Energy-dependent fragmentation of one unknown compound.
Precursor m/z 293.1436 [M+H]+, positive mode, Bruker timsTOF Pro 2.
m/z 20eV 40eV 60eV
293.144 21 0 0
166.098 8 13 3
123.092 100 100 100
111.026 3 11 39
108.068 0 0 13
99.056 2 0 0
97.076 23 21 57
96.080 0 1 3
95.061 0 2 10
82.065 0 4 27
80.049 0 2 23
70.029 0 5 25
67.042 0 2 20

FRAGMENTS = 166.098 C8H12N3O+; 123.092 C7H11N2+; 111.026 C6H7S+; 108.068 C6H8N2+; 97.076 C5H9N2+; 80.049 C5H6N+; 70.029 C3H4NO+
FORMULA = C14H20N4OS
NAME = 1-[1-(1,3-dimethyl-1H-pyrazol-4-yl)ethyl]-3-[(3-methylthiophen-2-yl)methyl]urea
SMILES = c1(CNC(=O)NC(C)c2cn(C)nc2C)sccc1C
